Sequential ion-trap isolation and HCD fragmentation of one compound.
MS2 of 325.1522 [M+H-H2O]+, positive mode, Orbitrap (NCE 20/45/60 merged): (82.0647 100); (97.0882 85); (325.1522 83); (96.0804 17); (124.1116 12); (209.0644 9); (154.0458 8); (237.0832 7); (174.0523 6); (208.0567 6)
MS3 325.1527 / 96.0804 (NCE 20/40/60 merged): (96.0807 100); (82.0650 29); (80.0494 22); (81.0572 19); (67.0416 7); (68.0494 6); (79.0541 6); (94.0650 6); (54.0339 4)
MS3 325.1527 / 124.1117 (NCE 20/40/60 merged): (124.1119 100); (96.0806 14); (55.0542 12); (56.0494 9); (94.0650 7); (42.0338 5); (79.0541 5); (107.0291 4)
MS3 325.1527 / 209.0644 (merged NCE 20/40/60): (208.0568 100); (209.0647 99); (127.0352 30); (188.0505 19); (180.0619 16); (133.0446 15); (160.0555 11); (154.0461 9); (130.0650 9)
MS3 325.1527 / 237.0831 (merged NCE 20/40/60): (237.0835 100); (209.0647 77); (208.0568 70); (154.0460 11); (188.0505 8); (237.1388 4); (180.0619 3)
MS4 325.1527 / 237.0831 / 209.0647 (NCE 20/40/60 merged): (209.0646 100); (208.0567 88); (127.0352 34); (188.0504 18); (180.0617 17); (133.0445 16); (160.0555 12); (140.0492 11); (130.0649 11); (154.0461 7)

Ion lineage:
C17H20F3N2O+, minus C11H10F3NO gives C6H10N+
C17H20F3N2O+, minus C9H6F3NO gives C8H14N+
C17H20F3N2O+, minus C6H11FN gives C11H9F2NO+
C17H20F3N2O+, minus C5H9F gives C12H11F2N2O+, minus CH2N gives C11H9F2NO+
- what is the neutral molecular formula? C17H21F3N2O2
- Any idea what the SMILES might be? CC1(O)CCCN(C2CCN(c3ccccc3C(F)(F)F)C2=O)C1
- Title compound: 3-(3-hydroxy-3-methylpiperidin-1-yl)-1-[2-(trifluoromethyl)phenyl]pyrrolidin-2-one
